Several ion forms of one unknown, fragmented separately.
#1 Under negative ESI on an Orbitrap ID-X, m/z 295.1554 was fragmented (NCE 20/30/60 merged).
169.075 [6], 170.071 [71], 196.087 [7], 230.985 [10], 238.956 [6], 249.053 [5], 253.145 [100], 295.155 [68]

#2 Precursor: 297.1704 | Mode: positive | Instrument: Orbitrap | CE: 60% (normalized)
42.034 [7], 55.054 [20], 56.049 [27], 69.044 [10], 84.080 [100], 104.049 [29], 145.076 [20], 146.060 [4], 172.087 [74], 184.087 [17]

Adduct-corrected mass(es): 296.1627 from 295.1554 as [M-H]-, 296.1631 from 297.1704 as [M+H]+.
1. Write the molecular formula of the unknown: C17H20N4O
2. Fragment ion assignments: from the [M+H]+ precursor, 172.087 C10H10N3+; 145.076 C9H9N2+; 84.080 C5H10N+; 56.049 C3H6N+; 55.054 C4H7+
3. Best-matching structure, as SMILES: CC(=O)N1CCC(Nc2cc(-c3ccccc3)ncn2)CC1
4. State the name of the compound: 1-{4-[(6-phenylpyrimidin-4-yl)amino]piperidin-1-yl}ethan-1-one
